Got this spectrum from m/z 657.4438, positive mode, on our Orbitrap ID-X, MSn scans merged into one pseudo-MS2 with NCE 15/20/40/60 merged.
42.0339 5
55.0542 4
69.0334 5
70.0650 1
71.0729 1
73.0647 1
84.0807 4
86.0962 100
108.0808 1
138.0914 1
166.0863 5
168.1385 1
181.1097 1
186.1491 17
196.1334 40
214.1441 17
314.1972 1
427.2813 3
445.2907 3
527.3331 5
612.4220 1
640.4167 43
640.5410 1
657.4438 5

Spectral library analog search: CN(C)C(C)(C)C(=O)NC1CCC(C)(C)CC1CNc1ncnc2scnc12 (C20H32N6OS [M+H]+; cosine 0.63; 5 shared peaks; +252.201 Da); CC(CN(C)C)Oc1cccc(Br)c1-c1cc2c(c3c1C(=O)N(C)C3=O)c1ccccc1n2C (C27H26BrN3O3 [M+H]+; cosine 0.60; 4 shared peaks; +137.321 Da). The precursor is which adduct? [M+NH4]+. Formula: C33H57N3O9. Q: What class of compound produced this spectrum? Peptidomimetics / Depsipeptides. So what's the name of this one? Enniatin B. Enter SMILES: N1(C)C(=O)C(C(C)C)OC(=O)C(C(C)C)N(C)C(=O)C(C(C)C)OC(=O)C(C(C)C)N(C)C(=O)C(C(C)C)OC(=O)C1C(C)C.
